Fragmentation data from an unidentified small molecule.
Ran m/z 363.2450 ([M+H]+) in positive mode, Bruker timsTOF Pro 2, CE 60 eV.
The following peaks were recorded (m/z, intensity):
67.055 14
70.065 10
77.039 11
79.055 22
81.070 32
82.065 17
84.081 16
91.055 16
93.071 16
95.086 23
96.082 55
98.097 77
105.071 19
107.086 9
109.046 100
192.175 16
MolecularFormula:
C21H31FN2O2
Which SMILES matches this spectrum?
CC1CCC(O)C(C2CCCCN2CC(=O)NCc2ccccc2F)C1
